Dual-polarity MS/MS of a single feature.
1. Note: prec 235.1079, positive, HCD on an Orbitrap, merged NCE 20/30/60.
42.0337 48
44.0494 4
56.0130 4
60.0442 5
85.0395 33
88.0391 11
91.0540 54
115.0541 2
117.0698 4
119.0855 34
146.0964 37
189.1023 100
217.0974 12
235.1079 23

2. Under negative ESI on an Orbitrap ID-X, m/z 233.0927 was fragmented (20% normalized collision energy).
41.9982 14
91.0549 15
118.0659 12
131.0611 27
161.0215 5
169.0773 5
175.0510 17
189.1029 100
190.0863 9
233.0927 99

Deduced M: 234.1006 from 235.1079 as [M+H]+; 234.1000 from 233.0927 as [M-H]-.
{"formula": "C12H14N2O3", "fragments": "from the [M+H]+ precursor, 189.1023 C11H13N2O+; 146.0964 C10H12N+; 119.0855 C9H11+; 91.0540 C7H7+; 42.0337 C2H4N+", "smiles": "O=C(O)CN1CCC(c2ccccc2)NC1=O"}
